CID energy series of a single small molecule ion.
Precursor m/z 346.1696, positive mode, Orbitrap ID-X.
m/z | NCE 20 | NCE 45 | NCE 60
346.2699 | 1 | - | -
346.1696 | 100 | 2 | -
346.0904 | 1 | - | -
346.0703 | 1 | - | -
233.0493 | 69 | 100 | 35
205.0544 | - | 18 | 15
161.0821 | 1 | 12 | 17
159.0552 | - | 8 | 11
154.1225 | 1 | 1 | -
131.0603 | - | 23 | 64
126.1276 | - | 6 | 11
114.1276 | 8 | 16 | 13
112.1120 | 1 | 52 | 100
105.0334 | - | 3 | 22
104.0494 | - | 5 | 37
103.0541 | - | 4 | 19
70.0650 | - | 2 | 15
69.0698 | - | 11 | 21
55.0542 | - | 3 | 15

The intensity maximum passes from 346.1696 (C17H24N5OS+) at low energy to 112.1120 (C7H14N+) at high energy.
Adduct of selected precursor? [M+H]+. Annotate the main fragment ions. 233.0493 C10H9N4OS+, 205.0544 C9H9N4S+, 161.0821 C8H9N4+, 126.1276 C8H16N+, 114.1276 C7H16N+, 112.1120 C7H14N+, 105.0334 C7H5O+, 104.0494 C7H6N+. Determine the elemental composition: C17H23N5OS. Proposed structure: CC1CCCC(C)N1C(=O)CSc1nnc(-c2ccccc2)n1N.
